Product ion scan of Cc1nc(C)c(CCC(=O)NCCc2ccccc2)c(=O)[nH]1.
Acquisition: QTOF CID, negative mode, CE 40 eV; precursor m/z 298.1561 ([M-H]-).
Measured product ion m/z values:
Peak | m/z | intensità % | assegnazione
1 | 123.0568 | 8 | C6H7N2O-
2 | 135.0563 | 27 | C7H7N2O-
3 | 136.0646 | 47 | C7H8N2O-
4 | 149.0724 | 100 | C8H9N2O-
5 | 151.0878 | 3 | C8H11N2O-
6 | 158.0721 | 10 | C9H8N3-
7 | 162.0436 | 61 | C8H6N2O2-
8 | 174.0674 | 38 | C9H8N3O-
9 | 175.0516 | 13 | C9H7N2O2-
10 | 176.0833 | 20 | C9H10N3O-
11 | 177.0670 | 76 | C9H9N2O2-
